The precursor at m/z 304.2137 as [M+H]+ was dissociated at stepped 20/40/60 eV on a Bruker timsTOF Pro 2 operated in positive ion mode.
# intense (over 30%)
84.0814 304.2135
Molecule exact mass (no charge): 303.2059
Provide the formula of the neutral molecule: C16H25N5O
Common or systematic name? 1-[4-(3,6-dimethylpyrazin-2-yl)piperazin-1-yl]-2-(pyrrolidin-1-yl)ethan-1-one
Structural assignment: Cc1cnc(C)c(N2CCN(C(=O)CN3CCCC3)CC2)n1
